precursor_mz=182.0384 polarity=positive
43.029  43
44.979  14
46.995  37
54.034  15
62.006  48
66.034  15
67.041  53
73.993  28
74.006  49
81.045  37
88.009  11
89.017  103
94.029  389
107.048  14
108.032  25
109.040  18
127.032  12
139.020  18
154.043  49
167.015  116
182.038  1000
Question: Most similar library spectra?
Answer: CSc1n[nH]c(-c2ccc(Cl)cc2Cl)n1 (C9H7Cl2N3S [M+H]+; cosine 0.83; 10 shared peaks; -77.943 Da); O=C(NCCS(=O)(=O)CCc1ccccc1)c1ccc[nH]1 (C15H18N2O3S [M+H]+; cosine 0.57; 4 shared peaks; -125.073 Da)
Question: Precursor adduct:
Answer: [M+H]+
Question: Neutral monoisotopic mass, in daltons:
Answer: 181.0310
Question: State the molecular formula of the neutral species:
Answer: C7H7N3OS
Question: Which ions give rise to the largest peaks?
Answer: 167.015 C6H5N3OS+, 154.043 C6H8N3S+, 46.995 CH3S+
Question: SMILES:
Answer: CSc1n[nH]c(-c2ccco2)n1
Question: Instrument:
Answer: Orbitrap ID-X
Question: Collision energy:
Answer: stepped or merged NCE 20/45/60
